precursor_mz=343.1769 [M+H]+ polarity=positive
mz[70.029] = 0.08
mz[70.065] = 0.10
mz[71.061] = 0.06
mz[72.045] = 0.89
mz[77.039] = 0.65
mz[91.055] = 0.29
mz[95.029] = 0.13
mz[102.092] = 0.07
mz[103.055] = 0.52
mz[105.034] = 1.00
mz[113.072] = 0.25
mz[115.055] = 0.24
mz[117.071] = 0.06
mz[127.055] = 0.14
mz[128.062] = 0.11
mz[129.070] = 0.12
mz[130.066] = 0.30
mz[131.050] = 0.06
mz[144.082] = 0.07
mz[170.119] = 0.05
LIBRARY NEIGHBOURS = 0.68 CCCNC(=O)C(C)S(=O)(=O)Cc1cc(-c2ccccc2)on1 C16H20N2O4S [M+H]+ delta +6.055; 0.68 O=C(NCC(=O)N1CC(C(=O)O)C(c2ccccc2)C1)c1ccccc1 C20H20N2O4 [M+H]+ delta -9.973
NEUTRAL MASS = 342.1692
FORMULA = C18H22N4O3
SMILES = CN(C)C(=O)N1CCN(C(=O)Cc2cc(-c3ccccc3)on2)CC1
INSTRUMENT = Bruker timsTOF Pro 2
COLLISION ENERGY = 60 eV
CCS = 179.5
